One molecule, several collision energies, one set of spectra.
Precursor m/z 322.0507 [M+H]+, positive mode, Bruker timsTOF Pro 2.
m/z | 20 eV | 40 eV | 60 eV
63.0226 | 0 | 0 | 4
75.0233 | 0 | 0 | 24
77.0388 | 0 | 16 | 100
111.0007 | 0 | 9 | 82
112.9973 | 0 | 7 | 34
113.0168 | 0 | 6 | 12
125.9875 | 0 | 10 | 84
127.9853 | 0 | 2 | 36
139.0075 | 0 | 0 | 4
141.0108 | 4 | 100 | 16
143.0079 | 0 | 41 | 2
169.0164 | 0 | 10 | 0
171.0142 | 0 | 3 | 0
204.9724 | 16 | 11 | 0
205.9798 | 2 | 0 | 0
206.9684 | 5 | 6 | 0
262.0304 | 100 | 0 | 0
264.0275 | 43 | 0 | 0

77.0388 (C6H5+) becomes the base peak at high energy, while 262.0304 (C10H13ClNO3S+) holds that role at low energy.
Neutral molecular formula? C12H16ClNO5S
Give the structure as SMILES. CCN(CCC(=O)O)S(=O)(=O)c1ccc(Cl)c(OC)c1
